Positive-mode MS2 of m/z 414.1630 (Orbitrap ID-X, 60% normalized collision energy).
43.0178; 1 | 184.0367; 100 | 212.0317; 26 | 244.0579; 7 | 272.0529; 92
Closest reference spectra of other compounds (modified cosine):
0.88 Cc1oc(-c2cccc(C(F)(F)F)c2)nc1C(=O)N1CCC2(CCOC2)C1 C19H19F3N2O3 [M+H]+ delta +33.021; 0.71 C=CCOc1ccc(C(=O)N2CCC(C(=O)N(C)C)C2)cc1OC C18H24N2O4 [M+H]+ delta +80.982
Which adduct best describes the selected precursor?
[M+H]+
Formulas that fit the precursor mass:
C16H26ClF6NO2 (+0.2 ppm), C19H22F3N3O4 (-1.3 ppm), C12H19F4N9O3 (+2.5 ppm); 69 CHNOPSFCl formulas within 5 ppm
Composition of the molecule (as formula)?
C19H22F3N3O4
Suggested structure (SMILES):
COCCN(CC(=O)N(C)C)C(=O)c1nc(-c2cccc(C(F)(F)F)c2)oc1C
